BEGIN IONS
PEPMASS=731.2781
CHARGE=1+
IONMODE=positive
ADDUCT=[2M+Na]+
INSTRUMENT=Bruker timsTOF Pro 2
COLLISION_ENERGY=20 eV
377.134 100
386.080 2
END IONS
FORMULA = C17H18N6O3
FRAGMENTS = 377.134 C17H18N6NaO3+
